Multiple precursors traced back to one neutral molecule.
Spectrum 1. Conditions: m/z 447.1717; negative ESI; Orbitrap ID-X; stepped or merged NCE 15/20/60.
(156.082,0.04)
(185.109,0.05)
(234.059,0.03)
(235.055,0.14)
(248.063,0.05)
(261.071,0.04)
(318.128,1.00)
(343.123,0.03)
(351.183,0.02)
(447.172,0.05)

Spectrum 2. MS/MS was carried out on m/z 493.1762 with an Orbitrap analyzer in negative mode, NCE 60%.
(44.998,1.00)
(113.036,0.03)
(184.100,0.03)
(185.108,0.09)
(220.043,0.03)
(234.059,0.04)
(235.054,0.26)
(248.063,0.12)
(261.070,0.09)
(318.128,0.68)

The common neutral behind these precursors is 448.1790 from 447.1717 as [M-H]-; 448.1780 from 493.1762 as [M+HCOO]-.
- Suggest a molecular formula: C21H28N4O5S
- Interpreted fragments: from the [M-H]- precursor, 318.128 C16H20N3O2S-; 185.109 C12H13N2-; 156.082 C11H10N-
- Elucidated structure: COC(=O)C(C)NC(=O)N1CCCN(C2=NS(=O)(=O)C(c3ccc(C)cc3)=C2C)CC1
- Annotated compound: METHYL N-({4-[4-METHYL-5-(4-METHYLPHENYL)-1,1-DIOXIDO-3-ISOTHIAZOLYL]-1,4-DIAZEPAN-1-YL}CARBONYL)ALANINATE
